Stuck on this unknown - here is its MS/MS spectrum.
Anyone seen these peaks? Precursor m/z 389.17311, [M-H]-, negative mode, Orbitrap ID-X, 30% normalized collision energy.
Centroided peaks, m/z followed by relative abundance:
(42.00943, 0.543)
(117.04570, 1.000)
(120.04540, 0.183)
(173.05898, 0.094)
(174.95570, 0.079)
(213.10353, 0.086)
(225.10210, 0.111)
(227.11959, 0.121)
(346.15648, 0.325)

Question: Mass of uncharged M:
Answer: 390.1804
Question: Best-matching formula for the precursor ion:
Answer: C21H21N6O2-
Question: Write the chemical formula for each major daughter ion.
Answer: 227.11959 C14H15N2O-; 213.10353 C13H13N2O-; 120.04540 C7H6NO-
Question: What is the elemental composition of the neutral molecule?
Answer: C21H22N6O2
Question: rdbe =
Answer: 14
Question: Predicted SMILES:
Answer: O=C(NCc1nnnn1-c1ccccc1)C1CCCCN1C(=O)c1ccccc1
Question: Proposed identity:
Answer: 1-benzoyl-N-[(1-phenyl-1H-1,2,3,4-tetrazol-5-yl)methyl]piperidine-2-carboxamide
